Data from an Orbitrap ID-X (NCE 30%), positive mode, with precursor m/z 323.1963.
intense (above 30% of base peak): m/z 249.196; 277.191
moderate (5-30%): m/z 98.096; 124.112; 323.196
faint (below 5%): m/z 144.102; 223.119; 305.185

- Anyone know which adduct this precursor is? [M+H]+
- Monoisotopic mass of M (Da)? 322.1893
- what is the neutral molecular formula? C17H26N2O4
- Determine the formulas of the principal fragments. 277.191 C16H25N2O2+; 249.196 C15H25N2O+; 98.096 C6H12N+
- Proper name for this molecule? Perindoprilat Lactam A
- What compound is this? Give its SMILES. CCCC(C(=O)O)N1C(=O)C2CC3CCCCC3N2C(=O)C1C
